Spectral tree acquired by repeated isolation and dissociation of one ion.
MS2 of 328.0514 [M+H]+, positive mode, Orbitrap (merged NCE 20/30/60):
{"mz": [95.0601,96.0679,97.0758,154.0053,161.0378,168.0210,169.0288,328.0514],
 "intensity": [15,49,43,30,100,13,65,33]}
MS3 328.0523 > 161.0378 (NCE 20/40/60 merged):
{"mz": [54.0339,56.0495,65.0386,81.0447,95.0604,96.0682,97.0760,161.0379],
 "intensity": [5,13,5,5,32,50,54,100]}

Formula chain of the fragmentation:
C13H15ClN3O3S+ -(C8H6ClNO)-> C5H9N2O2S+
What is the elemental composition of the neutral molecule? C13H14ClN3O3S. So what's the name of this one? 6-chloro-4-[(3,5-dimethyl-1H-pyrazol-4-yl)sulfonyl]-3,4-dihydro-2H-1,4-benzoxazine. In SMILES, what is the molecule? Clc1ccc2c(c1)N(S(=O)(=O)c1c(C)n[nH]c1C)CCO2.
